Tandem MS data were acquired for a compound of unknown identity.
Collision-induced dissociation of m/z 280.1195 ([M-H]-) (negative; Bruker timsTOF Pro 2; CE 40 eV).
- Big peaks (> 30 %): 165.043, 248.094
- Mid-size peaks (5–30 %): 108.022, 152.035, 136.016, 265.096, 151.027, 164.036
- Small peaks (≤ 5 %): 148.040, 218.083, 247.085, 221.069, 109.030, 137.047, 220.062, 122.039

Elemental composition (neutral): C14H19NO5
Does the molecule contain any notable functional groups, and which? amide; phenol; alcohol; methoxy; benzene ring
Give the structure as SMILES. COc1cccc(C(=O)NCC2(O)CCOC2C)c1O
